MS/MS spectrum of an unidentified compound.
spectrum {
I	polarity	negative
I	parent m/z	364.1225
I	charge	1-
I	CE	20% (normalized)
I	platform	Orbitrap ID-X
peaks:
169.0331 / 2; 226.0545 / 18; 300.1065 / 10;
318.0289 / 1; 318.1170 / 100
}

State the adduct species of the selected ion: [M+HCOO]-. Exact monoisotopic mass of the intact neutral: 319.1242. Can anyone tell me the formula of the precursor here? C18H22NO5S-. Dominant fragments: 318.1170 C17H20NO3S-, 300.1065 C17H18NO2S-, 226.0545 C10H12NO3S-. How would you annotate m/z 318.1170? C17H20NO3S-. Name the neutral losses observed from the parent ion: CH2O2 (formic acid from the adduct) to 318.1170. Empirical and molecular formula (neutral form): C17H21NO3S. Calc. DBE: 8. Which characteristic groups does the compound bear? alcohol, sulfonamide, benzene ring. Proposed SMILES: Cc1cccc(CS(=O)(=O)NCC(O)Cc2ccccc2)c1.
